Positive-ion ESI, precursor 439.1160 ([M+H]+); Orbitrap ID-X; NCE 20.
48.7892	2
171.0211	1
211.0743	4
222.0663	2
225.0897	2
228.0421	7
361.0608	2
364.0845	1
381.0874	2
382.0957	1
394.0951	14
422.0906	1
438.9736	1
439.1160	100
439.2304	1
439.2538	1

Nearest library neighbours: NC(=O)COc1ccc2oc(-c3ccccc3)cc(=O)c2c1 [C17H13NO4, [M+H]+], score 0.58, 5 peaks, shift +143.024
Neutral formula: C22H19ClN4O4
Which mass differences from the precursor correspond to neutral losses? CH3NO (formamide (or NH3 + CO)) to 394.0951
Which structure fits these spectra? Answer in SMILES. COc1cc(CNc2cccc(-c3nc4ncccc4o3)c2)cc(Cl)c1OCC(N)=O
